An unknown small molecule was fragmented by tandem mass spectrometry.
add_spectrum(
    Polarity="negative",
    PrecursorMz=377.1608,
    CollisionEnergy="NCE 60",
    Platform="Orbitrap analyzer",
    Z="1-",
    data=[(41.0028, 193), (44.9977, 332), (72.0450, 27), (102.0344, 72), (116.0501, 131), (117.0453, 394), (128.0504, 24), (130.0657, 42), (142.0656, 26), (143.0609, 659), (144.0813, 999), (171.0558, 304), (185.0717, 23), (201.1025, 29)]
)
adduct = [M+HCOO]-
formula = C20H20N4O
smiles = CC(c1cccc(C#N)c1)N(C)C(=O)CCc1[nH]nc2ccccc12
name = N-[1-(3-cyanophenyl)ethyl]-3-(1H-indazol-3-yl)-N-methylpropanamide
